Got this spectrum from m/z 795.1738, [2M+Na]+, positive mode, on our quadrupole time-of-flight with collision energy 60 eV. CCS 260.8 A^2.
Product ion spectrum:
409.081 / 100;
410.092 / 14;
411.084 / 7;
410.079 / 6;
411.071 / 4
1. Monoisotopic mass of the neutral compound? 386.0912
2. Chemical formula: C17H17F3N2O3S
3. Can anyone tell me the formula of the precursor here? C34H34F6N4NaO6S2+
